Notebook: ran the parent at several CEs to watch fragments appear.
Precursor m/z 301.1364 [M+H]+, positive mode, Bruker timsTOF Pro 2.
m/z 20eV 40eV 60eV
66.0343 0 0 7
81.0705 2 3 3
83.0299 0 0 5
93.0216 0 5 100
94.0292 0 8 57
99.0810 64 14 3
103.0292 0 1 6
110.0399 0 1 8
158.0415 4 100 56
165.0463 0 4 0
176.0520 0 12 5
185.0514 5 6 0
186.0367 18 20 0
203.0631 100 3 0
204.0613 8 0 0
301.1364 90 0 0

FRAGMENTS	203.0631 C8H9F2N2O2+, 186.0367 C8H6F2NO2+, 158.0415 C7H6F2NO+, 99.0810 C6H11O+, 94.0292 C5H4NO+
FORMULA	C14H18F2N2O3
SMILES	CC1(NC(=O)c2cccc(OCC(F)F)n2)CCCOC1
